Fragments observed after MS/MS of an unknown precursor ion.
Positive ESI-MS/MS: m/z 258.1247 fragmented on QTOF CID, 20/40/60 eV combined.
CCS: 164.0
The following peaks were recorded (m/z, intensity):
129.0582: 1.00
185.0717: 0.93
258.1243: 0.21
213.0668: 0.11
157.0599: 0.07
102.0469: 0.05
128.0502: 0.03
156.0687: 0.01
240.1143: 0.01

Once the [M+H]+ adduct is accounted for, M = 258.1247 - 1.0073 = 257.1174 Da.
Candidates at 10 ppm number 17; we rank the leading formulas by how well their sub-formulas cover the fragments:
C14H15N3O2 +3.9 ppm, 97%
C6H17ClFN7O +2.8 ppm, 48%
C7H12FN9O +9.9 ppm, 46%
C9H16ClN7 +7.2 ppm, 44%
Scoring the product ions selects C14H15N3O2 (mass error +3.9 ppm, RDBE 9).
How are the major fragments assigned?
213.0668 C12H9N2O2+, loss of dimethylamine or ethylamine (C2H7N)
185.0717 C11H9N2O+, loss of C3H7NO
129.0582 C9H7N+, loss of C5H9N2O2
128.0502 C9H6N+, loss of C5H10N2O2
Assign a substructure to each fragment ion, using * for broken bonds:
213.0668 *C(=O)CNC(=O)c1ccnc2ccccc12
185.0717 *CNC(=O)c1ccnc2ccccc12
129.0582 *c1ccnc2ccccc12
128.0502 *c1ccnc2ccccc12
Compound: N-ethyl-2-[(quinolin-4-yl)formamido]acetamide. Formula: C14H15N3O2. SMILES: CCNC(=O)CNC(=O)c1ccnc2ccccc12.
